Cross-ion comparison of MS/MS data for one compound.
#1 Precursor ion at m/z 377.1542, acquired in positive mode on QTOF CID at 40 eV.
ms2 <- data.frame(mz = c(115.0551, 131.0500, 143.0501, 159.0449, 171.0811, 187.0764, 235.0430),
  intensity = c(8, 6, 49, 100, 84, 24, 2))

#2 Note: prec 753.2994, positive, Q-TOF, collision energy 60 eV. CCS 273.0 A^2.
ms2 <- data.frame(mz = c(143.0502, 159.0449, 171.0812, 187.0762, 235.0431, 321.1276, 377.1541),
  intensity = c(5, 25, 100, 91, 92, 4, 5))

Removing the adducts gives 376.1469 from 377.1542 as [M+H]+; 376.1461 from 753.2994 as [2M+H]+.
Proposed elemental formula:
C19H24N2O4S
Main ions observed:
from the [2M+H]+ precursor, 235.0431 C12H11O3S+, 171.0812 C12H11O+, 143.0502 C10H7O+
Any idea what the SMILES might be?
CCOc1ccc(S(=O)(=O)NC2CCN(C(=O)CC)C2)c2ccccc12
